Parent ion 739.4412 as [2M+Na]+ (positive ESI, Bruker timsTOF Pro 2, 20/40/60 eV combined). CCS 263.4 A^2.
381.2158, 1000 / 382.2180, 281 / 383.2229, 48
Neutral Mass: 358.2256
Formula: C21H30N2O3
Fragments: 381.2158 C21H30N2NaO3+
